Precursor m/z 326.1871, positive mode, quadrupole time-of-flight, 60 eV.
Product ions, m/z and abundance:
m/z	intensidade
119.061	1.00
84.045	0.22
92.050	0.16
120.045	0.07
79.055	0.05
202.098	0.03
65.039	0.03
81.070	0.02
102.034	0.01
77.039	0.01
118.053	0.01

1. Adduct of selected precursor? [M+H]+
2. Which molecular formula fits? C19H23N3O2
3. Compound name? 3-cyclopentyl-N-[4-(4-methyl-6-oxo-1,6-dihydropyrimidin-2-yl)phenyl]propanamide
4. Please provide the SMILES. Cc1cc(=O)[nH]c(-c2ccc(NC(=O)CCC3CCCC3)cc2)n1
